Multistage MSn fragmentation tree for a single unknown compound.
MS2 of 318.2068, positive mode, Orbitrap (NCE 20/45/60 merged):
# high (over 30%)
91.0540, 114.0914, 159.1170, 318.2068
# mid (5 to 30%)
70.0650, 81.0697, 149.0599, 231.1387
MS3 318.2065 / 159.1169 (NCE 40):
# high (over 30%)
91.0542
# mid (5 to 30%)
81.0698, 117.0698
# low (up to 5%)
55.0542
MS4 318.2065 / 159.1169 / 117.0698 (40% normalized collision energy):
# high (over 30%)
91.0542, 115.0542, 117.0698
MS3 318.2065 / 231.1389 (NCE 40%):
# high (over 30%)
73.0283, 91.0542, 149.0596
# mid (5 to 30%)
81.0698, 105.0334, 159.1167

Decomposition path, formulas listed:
C19H28NO3+, minus C7H13NO3 gives C12H15+, minus C3H6 gives C9H9+
C19H28NO3+, minus C4H9NO gives C15H19O2+
Adduct: [M+H]+
Formula: C19H27NO3
Class: Organoheterocyclic compounds > Oxazinanes > Morpholines
Smiles: O=C(OCCN1CCOCC1)C1(c2ccccc2)CCCCC1
